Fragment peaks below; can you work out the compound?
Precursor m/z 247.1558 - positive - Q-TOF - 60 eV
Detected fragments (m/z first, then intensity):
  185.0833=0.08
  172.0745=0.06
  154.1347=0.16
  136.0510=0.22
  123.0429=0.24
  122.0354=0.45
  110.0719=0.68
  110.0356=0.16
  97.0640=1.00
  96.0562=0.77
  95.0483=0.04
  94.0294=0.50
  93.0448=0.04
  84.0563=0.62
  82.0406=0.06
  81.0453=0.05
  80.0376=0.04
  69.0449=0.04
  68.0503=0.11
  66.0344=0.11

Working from [M+H]+: M = 247.1558 - 1.0073 = 246.1485 Da.
7 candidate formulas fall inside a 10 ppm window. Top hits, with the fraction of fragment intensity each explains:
C13H18N4O +1.9 ppm, 96%
C10H19FN4O2 -2.8 ppm, 66%
C11H23N2O2P -4.8 ppm, 4%
C12H23ClN2O -5.6 ppm, 1%
C8H18F4N4 +7.2 ppm, 3%
Top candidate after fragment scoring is C13H18N4O at +1.9 ppm with RDBE 7.
Consistent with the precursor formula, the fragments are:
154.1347 C8H16N3+, loss of C5H3NO
136.0510 C6H6N3O+, loss of C7H13N
123.0429 C5H5N3O+, loss of C8H14N
122.0354 C5H4N3O+, loss of C8H15N
110.0719 C5H8N3+, loss of C8H11NO
110.0356 C4H4N3O+, loss of C9H15N
96.0562 C4H6N3+, loss of C9H13NO
94.0294 C5H4NO+, loss of C8H15N3
84.0563 C3H6N3+, loss of C10H13NO
Bond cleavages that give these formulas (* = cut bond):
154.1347 *Nc1cc(CCC(C)C)n[nH]1
136.0510 *CCc1cc(NC(*)=O)[nH]n1
123.0429 *Cc1cc(NC(*)=O)[nH]n1
122.0354 *Cc1cc(NC(*)=O)[nH]n1
All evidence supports C13H18N4O with the connectivity CC(C)CCc1cc(NC(=O)c2ccc[nH]2)[nH]n1.
